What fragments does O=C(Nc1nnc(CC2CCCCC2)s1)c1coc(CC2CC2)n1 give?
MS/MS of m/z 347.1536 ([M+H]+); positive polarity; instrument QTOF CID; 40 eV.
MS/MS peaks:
82.0293 [5] C4H4NO+
94.0655 [7] C6H8N+
122.0605 [10] C7H8NO+
124.0763 [19] C7H10NO+
142.0079 [6] C4H4N3OS+
150.0556 [100] C8H8NO2+
168.0664 [3]
183.0340 [4] C6H7N4OS+
198.1068 [10] C9H16N3S+
199.0909 [3]
224.0863 [53] C10H14N3OS+
265.0774 [6]
265.1129 [29] C12H17N4OS+
347.1549 [52] C17H23N4O2S+
Ion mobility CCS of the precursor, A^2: 192.4
